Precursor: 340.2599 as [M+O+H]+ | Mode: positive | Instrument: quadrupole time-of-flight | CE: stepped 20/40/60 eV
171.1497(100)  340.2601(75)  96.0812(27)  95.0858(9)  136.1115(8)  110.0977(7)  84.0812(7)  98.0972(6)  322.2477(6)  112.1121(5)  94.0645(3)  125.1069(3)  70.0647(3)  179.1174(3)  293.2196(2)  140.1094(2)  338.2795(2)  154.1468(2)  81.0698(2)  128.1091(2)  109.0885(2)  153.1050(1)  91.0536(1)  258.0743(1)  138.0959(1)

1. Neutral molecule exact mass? 323.2573
2. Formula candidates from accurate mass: C11H33N9S (-0.8 ppm), C18H33N3O2 (+1.3 ppm), C13H34ClN7 (+4.0 ppm), C14H29N9 (+9.6 ppm); 8 CHNOPSFCl formulas within 10 ppm
3. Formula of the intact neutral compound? C18H33N3O2
4. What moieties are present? tertiary amine; urea; piperidine; pyrrolidine
5. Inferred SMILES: CCOC1CC(CCNC(=O)N2CCCC23CCN(C)CC3)C1
